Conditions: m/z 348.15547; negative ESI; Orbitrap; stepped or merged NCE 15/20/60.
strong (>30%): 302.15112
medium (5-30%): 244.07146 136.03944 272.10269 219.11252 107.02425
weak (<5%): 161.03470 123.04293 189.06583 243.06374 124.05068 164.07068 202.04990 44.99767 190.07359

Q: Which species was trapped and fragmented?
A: [M+HCOO]-
Q: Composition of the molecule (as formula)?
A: C16H21N3O3
Q: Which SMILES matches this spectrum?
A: CCOc1ccc(CNc2nc(=O)cc(C)[nH]2)cc1OCC
